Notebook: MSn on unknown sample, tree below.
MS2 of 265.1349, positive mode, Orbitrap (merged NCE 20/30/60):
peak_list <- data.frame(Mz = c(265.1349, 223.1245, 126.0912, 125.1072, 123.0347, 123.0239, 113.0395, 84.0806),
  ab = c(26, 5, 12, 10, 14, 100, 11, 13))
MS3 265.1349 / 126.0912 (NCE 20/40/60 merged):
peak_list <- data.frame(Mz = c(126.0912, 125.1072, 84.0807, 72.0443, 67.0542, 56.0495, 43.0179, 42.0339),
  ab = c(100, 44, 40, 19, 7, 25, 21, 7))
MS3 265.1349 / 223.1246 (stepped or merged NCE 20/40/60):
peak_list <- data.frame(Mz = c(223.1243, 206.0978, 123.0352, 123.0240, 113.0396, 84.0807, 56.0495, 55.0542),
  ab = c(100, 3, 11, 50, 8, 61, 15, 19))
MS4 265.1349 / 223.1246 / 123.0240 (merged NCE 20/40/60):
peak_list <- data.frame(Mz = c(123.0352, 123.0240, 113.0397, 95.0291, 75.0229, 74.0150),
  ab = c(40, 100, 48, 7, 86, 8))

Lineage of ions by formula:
C14H18FN2O2+, minus C7H6FNO gives C7H12NO+
C14H18FN2O2+, minus C2H2O gives C12H16FN2O+, minus C5H12N2 gives C7H4FO+
Precursor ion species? [M+H]+. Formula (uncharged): C14H17FN2O2. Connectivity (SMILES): CC(=O)N1CCC(NC(=O)c2ccc(F)cc2)CC1.
